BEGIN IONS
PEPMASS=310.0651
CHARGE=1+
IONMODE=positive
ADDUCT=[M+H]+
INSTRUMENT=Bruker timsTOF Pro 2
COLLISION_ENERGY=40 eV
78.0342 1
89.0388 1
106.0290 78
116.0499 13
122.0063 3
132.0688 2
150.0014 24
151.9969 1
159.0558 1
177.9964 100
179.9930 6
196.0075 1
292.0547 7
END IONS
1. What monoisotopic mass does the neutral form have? 309.0572
2. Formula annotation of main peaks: 292.0547 C16H10N3OS+; 177.9964 C8H4NO2S+; 150.0014 C7H4NOS+; 116.0499 C8H6N+
3. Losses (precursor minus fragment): H2O (water) to 292.0547
4. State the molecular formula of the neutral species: C16H11N3O2S
5. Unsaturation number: 13
6. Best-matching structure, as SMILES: O=C(Nc1cccc2[nH]ccc12)c1csc(-c2ccco2)n1
